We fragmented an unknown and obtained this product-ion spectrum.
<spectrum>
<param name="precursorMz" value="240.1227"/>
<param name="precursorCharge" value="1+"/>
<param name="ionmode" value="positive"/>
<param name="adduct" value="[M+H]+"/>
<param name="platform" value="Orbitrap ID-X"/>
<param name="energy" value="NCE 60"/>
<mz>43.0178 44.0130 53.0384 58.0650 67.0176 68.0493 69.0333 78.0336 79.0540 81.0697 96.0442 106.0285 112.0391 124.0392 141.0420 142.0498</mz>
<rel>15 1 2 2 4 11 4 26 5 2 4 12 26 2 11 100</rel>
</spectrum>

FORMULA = C12H17NO4
NAME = Dihydroisoflavipucine
SMILES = Cc1cc2c(c(=O)[nH]1)OC(C(O)CC(C)C)O2
REPORTED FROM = Aspergillus terreus
